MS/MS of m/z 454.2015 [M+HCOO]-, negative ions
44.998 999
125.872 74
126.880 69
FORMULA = C20H31N3O4S
GROUPS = methoxy, tertiary amine, urea, thioether, benzene ring, morpholine
SMILES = COc1ccc(CNC(=O)NCC2(N3CCOCC3)CCSCC2)cc1OC
INSTRUMENT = Orbitrap ID-X
COLLISION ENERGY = 60% (normalized)
